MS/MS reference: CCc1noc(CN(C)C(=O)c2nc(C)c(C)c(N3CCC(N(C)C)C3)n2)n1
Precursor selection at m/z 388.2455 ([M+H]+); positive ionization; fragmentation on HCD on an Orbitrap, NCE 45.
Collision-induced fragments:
70.065|48 <C4H8N+>
174.102|46 <C10H12N3+>
204.137|100 <C11H16N4+>
205.108|51 <C10H13N4O+>
217.108|27 <C11H13N4O+>
219.160|47 <C12H19N4+>
245.139|27 <C13H17N4O+>
262.166|25 <C13H20N5O+>
